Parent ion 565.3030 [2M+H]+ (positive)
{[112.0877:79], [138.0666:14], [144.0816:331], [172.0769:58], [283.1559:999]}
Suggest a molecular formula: C16H18N4O. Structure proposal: C(C)c1cc(NC(=O)Cc2cn(C)c3ccccc23)[nH]n1. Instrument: Bruker timsTOF Pro 2. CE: 20/40/60 eV combined. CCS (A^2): 251.1.
